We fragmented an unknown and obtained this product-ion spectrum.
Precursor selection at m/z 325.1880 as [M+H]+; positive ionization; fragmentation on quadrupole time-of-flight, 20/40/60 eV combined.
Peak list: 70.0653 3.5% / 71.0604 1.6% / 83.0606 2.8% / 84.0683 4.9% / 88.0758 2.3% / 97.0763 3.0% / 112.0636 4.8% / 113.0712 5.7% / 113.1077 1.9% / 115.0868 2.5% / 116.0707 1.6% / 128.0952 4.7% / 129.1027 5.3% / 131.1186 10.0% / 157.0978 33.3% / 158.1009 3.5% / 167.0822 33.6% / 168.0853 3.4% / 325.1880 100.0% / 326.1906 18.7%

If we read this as [M+H]+, the neutral should be 325.1880 - 1.0073 = 324.1807 Da.
Got 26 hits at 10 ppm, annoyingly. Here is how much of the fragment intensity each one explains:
C12H25FN4O5 -0.5 ppm, 62%
C15H24N4O4 +3.0 ppm, 85%
C9H25N8O3P +6.2 ppm, 62%
C12H28N4O4S -7.4 ppm, 62%
C20H24N2O2 -9.4 ppm, 83%
C20H24N2O2 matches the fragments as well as C15H24N4O4; still, the formula is C15H24N4O4 (+3.0 ppm, RDBE 6).
Fragment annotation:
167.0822 C8H11N2O2+, loss of C7H14N2O2
157.0978 C7H13N2O2+, loss of C8H12N2O2
131.1186 C6H15N2O+, loss of C9H10N2O3
129.1027 C6H13N2O+, loss of C9H12N2O3
113.0712 C5H9N2O+, loss of C10H16N2O3
112.0636 C5H8N2O+, loss of C10H17N2O3
84.0683 C4H8N2+, loss of C11H17N2O4
Fragment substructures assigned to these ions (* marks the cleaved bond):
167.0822 *C(=O)Nc1cc(C(C)(C)C)on1
157.0978 *C(=O)N1CCN(CCO)CC1
131.1186 *N1CCN(CCO)CC1
129.1027 *N1CCN(CCO)CC1
It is N-(5-tert-butyl-1,2-oxazol-3-yl)-2-[4-(2-hydroxyethyl)piperazin-1-yl]-2-oxoacetamide, C15H24N4O4; SMILES string CC(C)(C)c1cc(NC(=O)C(=O)N2CCN(CCO)CC2)no1.
